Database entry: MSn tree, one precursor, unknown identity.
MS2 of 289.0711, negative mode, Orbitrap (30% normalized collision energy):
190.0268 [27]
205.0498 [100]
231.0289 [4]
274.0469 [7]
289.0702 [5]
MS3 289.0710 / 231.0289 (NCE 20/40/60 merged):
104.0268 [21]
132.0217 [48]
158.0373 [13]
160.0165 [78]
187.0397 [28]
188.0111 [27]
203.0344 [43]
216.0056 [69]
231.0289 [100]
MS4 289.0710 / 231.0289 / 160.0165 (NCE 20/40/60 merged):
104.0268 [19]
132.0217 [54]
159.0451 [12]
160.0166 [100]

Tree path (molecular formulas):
C15H13O6-, minus C3H6O gives C12H7O5-, minus C3H3O2 gives C9H4O3-
1. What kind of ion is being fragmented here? [M-H]-
2. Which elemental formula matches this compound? C15H14O6
3. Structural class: Naphthopyranones
4. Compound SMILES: COc1cc(O)cc2cc3c(c(O)c12)C(=O)CC(C)(O)O3
5. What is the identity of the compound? O8-Demethylfonsecin B
